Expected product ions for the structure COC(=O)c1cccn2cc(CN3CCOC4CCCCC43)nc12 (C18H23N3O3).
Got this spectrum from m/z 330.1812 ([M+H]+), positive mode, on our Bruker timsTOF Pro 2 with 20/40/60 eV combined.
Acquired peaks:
m/z = 189.0668, 330.1819, 163.0510, 131.0613, 154.1237, 145.0406, 131.0248, 177.0666, 104.0502, 92.0502, 103.0299, 117.0457, 159.0559, 130.0533
RA = 100, 92, 17, 16, 13, 12, 9, 7, 7, 5, 3, 2, 2, 2
